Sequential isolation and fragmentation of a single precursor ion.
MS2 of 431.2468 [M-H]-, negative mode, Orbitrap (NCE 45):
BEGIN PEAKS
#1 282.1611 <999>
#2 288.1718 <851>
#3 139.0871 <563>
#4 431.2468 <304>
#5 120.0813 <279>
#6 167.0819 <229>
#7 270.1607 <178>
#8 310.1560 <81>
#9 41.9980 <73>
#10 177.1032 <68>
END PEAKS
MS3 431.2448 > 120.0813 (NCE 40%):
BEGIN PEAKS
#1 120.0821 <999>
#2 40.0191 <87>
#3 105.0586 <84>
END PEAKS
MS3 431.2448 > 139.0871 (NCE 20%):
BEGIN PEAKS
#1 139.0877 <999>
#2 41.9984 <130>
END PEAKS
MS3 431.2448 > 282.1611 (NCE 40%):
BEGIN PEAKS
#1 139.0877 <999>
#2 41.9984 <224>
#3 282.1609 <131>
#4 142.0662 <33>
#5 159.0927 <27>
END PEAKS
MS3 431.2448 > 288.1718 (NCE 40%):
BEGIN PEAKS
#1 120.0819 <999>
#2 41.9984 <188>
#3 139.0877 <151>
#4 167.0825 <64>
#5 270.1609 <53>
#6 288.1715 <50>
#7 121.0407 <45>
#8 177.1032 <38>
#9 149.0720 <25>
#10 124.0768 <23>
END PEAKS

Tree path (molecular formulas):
C26H31N4O2- -(C18H21N3O2)-> C8H10N-
C26H31N4O2- -(C19H20N2O)-> C7H11N2O-
C26H31N4O2- -(C9H11NO)-> C17H20N3O-
C26H31N4O2- -(C10H9N)-> C16H22N3O2-
Determine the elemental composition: C26H32N4O2. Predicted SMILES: Cc1cc(C)cc(NC(=O)CN2CCC(C(=O)NCCc3c[nH]c4ccccc34)CC2)c1.
